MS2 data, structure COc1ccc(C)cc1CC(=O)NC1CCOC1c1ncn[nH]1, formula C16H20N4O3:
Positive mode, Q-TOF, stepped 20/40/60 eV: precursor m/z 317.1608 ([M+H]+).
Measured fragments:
77.039	59
79.055	70
84.056	25
103.055	62
105.071	368
107.086	25
110.072	71
120.056	25
125.083	112
135.081	427
137.083	285
155.094	999
299.151	37
317.161	258
